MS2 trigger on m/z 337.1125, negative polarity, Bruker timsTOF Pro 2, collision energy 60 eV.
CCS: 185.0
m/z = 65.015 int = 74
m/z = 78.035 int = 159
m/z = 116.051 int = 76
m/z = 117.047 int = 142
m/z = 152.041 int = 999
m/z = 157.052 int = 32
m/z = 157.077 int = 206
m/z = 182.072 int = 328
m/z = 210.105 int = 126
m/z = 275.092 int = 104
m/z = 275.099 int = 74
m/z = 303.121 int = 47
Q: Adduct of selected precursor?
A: [M-H]-
Q: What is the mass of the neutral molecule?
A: 338.1201
Q: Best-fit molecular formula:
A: C18H18N4OS
Q: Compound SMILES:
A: O=C(Nc1nc2c(s1)CCCC2)c1cccn1Cc1ccncc1
